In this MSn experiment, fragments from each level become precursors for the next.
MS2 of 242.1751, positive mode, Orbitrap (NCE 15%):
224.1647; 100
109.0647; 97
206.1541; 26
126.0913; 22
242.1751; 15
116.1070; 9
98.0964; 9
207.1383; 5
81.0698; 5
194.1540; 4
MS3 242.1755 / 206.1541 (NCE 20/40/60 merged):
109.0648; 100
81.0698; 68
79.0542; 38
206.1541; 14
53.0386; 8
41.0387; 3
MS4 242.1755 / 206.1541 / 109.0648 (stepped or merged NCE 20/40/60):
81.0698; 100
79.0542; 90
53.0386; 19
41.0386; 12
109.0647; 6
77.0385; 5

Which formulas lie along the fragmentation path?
C13H24NO3+, minus H4O2 gives C13H20NO+, minus C6H11N gives C7H9O+
Question: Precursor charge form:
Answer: [M+H]+
Question: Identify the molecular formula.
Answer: C13H23NO3
Question: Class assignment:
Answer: Fatty Acyls / Fatty amides
Question: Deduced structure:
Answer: CC=CC=C(C)C(=O)NC(CO)C(C)(O)CC
